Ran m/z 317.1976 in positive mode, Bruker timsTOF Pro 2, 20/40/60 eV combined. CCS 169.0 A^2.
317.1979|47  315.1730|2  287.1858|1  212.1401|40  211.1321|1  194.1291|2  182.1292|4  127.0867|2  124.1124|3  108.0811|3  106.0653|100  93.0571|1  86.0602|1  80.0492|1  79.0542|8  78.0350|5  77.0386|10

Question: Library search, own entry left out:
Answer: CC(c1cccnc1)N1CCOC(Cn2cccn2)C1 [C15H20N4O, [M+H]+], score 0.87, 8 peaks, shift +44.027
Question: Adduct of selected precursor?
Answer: [M+H]+
Question: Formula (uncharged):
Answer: C17H24N4O2
Question: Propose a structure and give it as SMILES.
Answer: COCCn1cc(C2OCCC2NCc2cnccc2C)cn1
